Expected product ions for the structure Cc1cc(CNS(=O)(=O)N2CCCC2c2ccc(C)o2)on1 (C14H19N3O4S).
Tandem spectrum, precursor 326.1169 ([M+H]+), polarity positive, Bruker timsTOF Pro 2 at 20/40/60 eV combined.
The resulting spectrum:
strong (>30%): 135.0810 [C9H11O+]
medium (5-30%): 117.0703 [C9H9+] 115.0546 [C9H7+] 91.0548 [C7H7+] 79.0549 [C6H7+]
weak (<5%): 244.0756 [C9H14N3O3S+] 214.0538 [C9H12NO3S+] 204.0443 175.0179 150.0917 [C9H12NO+] 121.0652 [C8H9O+] 107.0861 [C8H11+] 105.0704 [C8H9+] 93.0705 [C7H9+] 77.0391 [C6H5+]
